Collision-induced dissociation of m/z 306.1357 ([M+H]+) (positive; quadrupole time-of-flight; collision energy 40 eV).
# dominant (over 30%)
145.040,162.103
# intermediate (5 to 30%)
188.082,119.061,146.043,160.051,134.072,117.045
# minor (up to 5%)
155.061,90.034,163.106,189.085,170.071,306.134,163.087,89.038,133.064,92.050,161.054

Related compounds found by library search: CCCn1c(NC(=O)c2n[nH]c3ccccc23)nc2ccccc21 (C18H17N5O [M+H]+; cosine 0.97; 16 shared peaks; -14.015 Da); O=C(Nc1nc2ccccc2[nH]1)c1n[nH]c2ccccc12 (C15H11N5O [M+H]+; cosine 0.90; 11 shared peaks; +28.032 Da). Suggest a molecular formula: C17H15N5O. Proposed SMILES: CCn1c(NC(=O)c2n[nH]c3ccccc23)nc2ccccc21.
